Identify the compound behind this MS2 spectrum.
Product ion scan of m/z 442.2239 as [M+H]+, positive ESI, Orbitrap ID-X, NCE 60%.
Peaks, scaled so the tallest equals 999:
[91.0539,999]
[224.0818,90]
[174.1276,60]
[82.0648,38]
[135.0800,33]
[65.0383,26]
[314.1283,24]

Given [M+H]+, one obtains M = 442.2239 - 1.0073 = 441.2166 Da.
How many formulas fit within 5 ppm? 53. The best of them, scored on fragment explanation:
C26H27N5O2 +0.3 ppm, 100%
C20H33Cl2N7 -1.9 ppm, 95%
C23H28FN5O3 -2.3 ppm, 98%
C24H32N3O3P -3.4 ppm, 98%
C25H32ClN3O2 -3.8 ppm, 98%
Fragment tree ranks C26H27N5O2 first (+0.3 ppm, RDBE 16).
Subformula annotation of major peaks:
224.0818 C13H10N3O+, loss of C13H18N2O
174.1276 C12H16N+, loss of C14H12N4O2
91.0539 C7H7+, loss of C19H21N5O2; benzyl/tropylium
82.0648 C5H8N+, loss of C21H20N4O2
Annotated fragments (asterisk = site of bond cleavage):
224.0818 *Cn1c(=O)n(-c2ccccc2)c2ncccc21
174.1276 *C1CCN(Cc2ccccc2)CC1
91.0539 *Cc1ccccc1
82.0648 *C1CCN(*)CC1
Top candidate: N-(1-BENZYLPIPERIDIN-4-YL)-2-{2-OXO-3-PHENYL-1H,2H,3H-IMIDAZO[4,5-B]PYRIDIN-1-YL}ACETAMIDE, C26H27N5O2, SMILES O=C(Cn1c(=O)n(-c2ccccc2)c2ncccc21)NC1CCN(Cc2ccccc2)CC1
